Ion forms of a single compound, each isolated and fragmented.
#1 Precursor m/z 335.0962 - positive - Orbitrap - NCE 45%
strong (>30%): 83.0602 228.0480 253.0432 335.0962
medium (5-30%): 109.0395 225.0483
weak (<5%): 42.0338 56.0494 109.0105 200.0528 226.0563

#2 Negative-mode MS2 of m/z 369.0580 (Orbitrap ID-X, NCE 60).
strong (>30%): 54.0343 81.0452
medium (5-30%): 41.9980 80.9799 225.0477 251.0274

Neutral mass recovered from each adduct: 334.0889 from 335.0962 as [M+H]+; 334.0886 from 369.0580 as [M+Cl]-.
Formula	C18H14N4OS
Fragments	from the [M+Cl]- precursor, 81.0452 C4H5N2-; 41.9980 CNO-
Smiles	Cn1nccc1C(=O)Nc1ccc(-c2nc3ccccc3s2)cc1
